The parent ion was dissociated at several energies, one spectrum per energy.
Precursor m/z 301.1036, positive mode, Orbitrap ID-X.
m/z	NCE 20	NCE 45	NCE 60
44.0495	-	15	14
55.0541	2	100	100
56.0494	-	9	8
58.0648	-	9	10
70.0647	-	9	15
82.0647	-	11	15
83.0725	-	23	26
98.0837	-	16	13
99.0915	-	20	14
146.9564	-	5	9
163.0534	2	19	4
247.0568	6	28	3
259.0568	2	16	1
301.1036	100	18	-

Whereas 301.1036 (C13H21N2O2S2+) is the most intense fragment under gentle conditions, 55.0541 (C4H7+) prevails under harsh ones.
How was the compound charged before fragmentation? [M+H]+
What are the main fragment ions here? 259.0568 C10H15N2O2S2+, 247.0568 C9H15N2O2S2+, 163.0534 C5H11N2O2S+, 99.0915 C5H11N2+, 98.0837 C5H10N2+, 83.0725 C5H9N+, 82.0647 C5H8N+, 70.0647 C4H8N+
Assigned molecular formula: C13H20N2O2S2
Identify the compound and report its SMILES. O=S(=O)(c1cccs1)N1CCCN(C2CCC2)CC1
